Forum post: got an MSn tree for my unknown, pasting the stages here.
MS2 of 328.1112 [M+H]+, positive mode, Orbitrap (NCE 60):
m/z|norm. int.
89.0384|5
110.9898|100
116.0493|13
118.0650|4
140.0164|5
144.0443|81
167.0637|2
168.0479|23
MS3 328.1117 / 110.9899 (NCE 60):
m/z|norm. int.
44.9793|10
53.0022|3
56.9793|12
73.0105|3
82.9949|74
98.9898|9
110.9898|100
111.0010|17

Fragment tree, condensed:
C17H18N3O2S+, minus C12H15N3O gives C5H3OS+
- Top-ranked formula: C17H17N3O2S
- Structure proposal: O=C(NCCCNC(=O)c1cccs1)c1cc2ccccc2[nH]1
